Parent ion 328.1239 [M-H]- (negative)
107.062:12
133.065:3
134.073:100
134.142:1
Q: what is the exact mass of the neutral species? 329.1310
Candidate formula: C16H19N5OS
Fragmentation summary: 134.073 C7H8N3-, 107.062 C6H7N2-
Identify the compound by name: 1-(2-cyclopropylpyrimidin-5-yl)-3-[1-(1,3-thiazol-2-yl)cyclopentyl]urea
Structural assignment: O=C(Nc1cnc(C2CC2)nc1)NC1(c2nccs2)CCCC1
Instrument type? Bruker timsTOF Pro 2
Collision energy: 40 eV
Collision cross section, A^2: 185.3
